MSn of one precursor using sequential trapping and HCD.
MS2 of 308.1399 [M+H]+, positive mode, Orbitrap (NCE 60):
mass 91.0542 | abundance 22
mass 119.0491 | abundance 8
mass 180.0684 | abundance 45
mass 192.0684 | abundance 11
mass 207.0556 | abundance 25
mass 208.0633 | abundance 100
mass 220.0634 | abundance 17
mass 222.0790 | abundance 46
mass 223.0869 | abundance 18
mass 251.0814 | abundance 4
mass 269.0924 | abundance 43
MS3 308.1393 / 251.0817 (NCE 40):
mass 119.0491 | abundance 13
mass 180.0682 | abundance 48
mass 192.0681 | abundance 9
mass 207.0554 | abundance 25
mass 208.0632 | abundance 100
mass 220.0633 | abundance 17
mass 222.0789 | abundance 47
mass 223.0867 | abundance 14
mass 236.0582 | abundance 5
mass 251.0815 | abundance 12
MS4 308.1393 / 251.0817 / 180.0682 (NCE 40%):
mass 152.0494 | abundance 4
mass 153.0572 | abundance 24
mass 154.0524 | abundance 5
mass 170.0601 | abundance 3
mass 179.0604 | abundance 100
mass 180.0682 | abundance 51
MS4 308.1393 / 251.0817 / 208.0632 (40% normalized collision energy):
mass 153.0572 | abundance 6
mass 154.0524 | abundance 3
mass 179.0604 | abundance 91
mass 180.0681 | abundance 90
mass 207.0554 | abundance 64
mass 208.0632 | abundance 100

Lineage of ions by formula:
C18H18N3O2+, minus C3H7N gives C15H11N2O2+, minus C3H3O2 gives C12H8N2+
C18H18N3O2+, minus C3H7N gives C15H11N2O2+, minus C2H3O gives C13H8N2O+
Formula	C18H17N3O2
Smiles	COc1ccc(-c2c(C(=O)NC3CC3)nc3ccccn23)cc1
